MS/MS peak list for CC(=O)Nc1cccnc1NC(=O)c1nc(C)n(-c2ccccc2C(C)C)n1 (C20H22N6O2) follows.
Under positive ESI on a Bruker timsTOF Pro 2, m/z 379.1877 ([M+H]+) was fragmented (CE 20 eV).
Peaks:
HIGH: 337.1777 [C18H21N6O+] 379.1884 [C20H23N6O2+]. MID: 202.1343 [C12H16N3+] 319.1669 [C18H19N6+]. LOW: 134.0720 [C7H8N3+] 228.1141 [C13H14N3O+] 361.1770 [C20H21N6O+].
